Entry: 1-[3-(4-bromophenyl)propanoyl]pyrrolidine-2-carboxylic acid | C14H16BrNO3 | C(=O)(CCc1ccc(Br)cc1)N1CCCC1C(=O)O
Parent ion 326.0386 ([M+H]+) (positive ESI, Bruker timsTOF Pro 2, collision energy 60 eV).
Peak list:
168.9656: 100 C7H6Br+; 104.0635: 66 C8H8+; 70.0660: 23 C4H8N+; 90.0468: 14 C7H6+; 89.0398: 12 C7H5+; 103.0554: 11 C8H7+; 182.9811: 8 C8H8Br+; 78.0477: 7 C6H6+; 116.0721: 4 C5H10NO2+; 77.0392: 3 C6H5+
